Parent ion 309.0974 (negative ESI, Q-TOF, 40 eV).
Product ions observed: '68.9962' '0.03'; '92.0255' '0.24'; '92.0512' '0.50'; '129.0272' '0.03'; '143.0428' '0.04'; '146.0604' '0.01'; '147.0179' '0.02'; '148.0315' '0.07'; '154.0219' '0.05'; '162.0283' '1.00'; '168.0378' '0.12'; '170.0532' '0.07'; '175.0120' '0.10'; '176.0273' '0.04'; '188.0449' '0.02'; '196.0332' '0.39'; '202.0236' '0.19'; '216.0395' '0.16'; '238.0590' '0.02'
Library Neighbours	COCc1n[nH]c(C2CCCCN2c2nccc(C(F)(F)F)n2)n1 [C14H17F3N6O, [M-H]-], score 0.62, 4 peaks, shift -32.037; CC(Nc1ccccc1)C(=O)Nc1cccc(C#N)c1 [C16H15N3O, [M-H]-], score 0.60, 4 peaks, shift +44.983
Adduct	[M-H]-
Neutral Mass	310.1041
Formula	C14H13F3N4O
Precursor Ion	C14H12F3N4O-
Fragments	196.0332 C8H4F2N3O-; 162.0283 C5H3F3N3-; 92.0255 C4H2N3-
Smiles	CC(Nc1nccc(C(F)(F)F)n1)C(=O)Nc1ccccc1
